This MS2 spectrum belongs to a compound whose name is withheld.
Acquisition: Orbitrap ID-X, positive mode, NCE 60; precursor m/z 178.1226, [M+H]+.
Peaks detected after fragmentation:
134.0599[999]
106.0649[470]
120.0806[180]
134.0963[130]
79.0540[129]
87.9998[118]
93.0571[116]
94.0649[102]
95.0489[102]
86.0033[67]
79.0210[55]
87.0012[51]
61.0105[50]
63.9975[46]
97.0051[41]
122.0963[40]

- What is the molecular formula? C11H15NO
- 2D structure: CCN(CC)c1ccc(C=O)cc1
- Give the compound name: 4-(Diethylamino)benzaldehyde
